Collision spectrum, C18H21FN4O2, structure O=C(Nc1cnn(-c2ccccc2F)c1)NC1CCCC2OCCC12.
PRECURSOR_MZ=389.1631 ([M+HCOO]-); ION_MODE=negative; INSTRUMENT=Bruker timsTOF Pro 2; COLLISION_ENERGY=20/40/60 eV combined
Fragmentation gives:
intense [> 30 %]: 343.1583 [C18H20FN4O2-]. moderate [5–30 %]: 149.0521, 176.0636 [C9H7FN3-].
CCS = 199.4
